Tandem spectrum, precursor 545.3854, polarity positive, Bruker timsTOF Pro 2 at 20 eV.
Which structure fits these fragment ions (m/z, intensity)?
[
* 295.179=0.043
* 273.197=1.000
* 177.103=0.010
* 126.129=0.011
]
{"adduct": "[2M+H]+", "formula": "C17H24N2O", "precursor_ion": "C34H49N4O2+", "fragments": "273.197 C17H25N2O+", "groups": "urea, benzene ring", "smiles": "C1CCC=C(CCNC(=O)NC(C)c2ccccc2)C1"}
